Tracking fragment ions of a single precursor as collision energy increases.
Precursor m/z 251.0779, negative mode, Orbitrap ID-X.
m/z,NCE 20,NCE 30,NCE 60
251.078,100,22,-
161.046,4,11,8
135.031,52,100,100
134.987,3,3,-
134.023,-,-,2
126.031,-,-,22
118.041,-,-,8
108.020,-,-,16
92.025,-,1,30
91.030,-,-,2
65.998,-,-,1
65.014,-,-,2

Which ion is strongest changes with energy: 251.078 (C10H11N4O4-) at the low end, 135.031 (C5H3N4O-) at the high end.
1. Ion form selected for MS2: [M-H]-
2. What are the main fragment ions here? 161.046 C7H5N4O-, 135.031 C5H3N4O-
3. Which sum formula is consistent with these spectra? C10H12N4O4
4. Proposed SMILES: O=c1nc[nH]c2c1ncn2C1CC(O)C(CO)O1
5. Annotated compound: 2'-Deoxyinosine
6. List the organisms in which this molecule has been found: Homo sapiens
